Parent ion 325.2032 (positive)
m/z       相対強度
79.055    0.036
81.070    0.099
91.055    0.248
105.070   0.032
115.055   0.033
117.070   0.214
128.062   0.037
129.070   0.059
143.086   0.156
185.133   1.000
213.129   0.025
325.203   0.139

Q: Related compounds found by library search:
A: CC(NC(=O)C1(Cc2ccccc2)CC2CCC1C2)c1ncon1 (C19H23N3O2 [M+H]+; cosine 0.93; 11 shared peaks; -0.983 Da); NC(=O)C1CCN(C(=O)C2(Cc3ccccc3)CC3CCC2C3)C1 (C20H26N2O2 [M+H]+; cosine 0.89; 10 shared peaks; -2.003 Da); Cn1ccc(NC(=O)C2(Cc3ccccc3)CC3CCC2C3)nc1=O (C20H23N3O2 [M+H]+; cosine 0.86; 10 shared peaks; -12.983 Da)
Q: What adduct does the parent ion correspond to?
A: [M+H]+
Q: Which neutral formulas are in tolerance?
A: C17H29N2O2P (-2.3 ppm), C19H24N4O (+2.8 ppm), C14H30FN2O3P (-5.8 ppm), C15H30ClFN2O2 (-6.4 ppm); 23 CHNOPSFCl formulas within 10 ppm
Q: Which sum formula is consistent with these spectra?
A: C19H24N4O
Q: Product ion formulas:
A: 185.133 C14H17+, 129.070 C10H9+, 117.070 C9H9+, 91.055 C7H7+, 81.070 C6H9+
Q: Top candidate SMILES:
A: CC(NC(=O)C1(Cc2ccccc2)CC2CCC1C2)c1nc[nH]n1
Q: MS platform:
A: Bruker timsTOF Pro 2
Q: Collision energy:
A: stepped 20/40/60 eV
Q: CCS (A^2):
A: 174.0
